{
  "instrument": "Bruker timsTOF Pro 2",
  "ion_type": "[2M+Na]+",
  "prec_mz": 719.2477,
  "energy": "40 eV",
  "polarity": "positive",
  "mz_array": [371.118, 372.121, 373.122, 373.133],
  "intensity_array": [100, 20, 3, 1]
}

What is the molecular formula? C18H18F2N2O3.
